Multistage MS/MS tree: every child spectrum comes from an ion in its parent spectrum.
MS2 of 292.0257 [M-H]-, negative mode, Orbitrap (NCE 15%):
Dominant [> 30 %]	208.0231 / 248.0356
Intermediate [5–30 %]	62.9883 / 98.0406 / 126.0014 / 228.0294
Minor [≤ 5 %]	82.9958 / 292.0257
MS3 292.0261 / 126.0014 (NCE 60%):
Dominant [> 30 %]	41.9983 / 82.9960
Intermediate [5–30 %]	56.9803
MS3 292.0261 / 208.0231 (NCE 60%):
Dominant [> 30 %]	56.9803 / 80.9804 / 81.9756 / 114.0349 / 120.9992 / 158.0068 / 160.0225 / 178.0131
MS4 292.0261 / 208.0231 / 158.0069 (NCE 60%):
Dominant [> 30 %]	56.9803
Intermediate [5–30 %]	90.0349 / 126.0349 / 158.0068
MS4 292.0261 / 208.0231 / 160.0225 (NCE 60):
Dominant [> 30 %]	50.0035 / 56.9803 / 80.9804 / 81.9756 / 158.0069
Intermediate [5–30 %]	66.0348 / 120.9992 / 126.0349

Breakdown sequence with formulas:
C11H9F3NO3S-, minus C6H5F3O2 gives C5H4NOS-
C11H9F3NO3S-, minus C4H4S gives C7H5F3NO3-
Top-ranked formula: C11H10F3NO3S
Deduced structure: O=C(c1cccs1)N1CCC(C(=O)O)(C(F)(F)F)C1
